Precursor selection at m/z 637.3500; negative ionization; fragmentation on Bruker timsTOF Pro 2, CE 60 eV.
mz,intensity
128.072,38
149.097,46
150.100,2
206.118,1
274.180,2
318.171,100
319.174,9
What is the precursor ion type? [2M-H]-
Chemical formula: C18H25NO4
Identify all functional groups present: carboxylic acid, amide, benzene ring, piperidine
Can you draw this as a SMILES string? CC(C)(C)c1ccccc1OCC(=O)N1CCC(C(=O)O)CC1
